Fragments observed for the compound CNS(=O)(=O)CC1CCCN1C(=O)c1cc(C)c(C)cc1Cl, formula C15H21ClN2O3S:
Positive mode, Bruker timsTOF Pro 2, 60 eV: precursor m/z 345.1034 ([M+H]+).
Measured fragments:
mz 103.054 abund 1.00 [C8H7+]
mz 167.026 abund 0.87 [C9H8ClO+]
mz 139.031 abund 0.83 [C8H8Cl+]
mz 77.038 abund 0.42 [C6H5+]
mz 102.046 abund 0.06 [C8H6+]
CCS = 174.4
